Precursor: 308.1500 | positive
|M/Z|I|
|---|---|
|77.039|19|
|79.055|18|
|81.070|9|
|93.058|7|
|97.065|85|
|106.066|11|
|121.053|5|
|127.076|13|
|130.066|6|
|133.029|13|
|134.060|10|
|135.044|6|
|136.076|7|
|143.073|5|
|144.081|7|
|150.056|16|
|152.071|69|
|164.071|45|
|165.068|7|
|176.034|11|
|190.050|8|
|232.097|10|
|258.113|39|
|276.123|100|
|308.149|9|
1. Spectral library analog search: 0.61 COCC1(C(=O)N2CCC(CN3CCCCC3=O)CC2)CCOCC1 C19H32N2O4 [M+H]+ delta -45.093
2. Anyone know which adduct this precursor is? [M+H]+
3. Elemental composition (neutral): C16H21NO5
4. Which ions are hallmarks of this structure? 77.039 = phenyl
5. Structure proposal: COCc1cc(NC(=O)C2CCOC(C)C2)cc(C(=O)O)c1
6. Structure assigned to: 3-(methoxymethyl)-5-(2-methyloxane-4-amido)benzoic acid
7. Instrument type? Bruker timsTOF Pro 2
8. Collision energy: stepped 20/40/60 eV
9. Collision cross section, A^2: 248.7
